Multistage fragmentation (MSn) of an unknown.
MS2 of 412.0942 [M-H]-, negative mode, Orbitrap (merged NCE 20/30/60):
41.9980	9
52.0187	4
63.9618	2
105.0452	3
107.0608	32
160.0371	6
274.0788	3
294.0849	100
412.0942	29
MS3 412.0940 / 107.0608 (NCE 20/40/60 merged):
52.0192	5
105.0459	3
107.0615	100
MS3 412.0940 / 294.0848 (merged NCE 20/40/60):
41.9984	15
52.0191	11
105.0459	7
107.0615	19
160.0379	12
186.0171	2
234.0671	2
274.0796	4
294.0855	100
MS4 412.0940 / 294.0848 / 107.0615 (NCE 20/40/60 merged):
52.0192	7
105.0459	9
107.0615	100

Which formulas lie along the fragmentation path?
C18H17F3N3O3S-, minus C12H10F3NO3S gives C6H7N2-
{"formula": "C18H18F3N3O3S", "smiles": "O=C(Nc1ccccc1C(F)(F)F)c1c2c(nn1C1CCS(=O)(=O)C1)CCC2"}
